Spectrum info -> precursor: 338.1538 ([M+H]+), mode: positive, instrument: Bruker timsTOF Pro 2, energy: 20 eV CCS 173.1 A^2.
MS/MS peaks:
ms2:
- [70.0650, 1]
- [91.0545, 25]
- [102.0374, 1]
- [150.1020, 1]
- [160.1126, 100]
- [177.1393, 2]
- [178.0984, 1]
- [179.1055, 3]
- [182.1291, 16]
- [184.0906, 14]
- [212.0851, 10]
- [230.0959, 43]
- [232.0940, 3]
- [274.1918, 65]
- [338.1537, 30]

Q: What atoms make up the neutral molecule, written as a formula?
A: C16H23N3O3S
Q: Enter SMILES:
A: O=C(C1CCCN1S(=O)(=O)Cc1ccccc1)N1CCNCC1
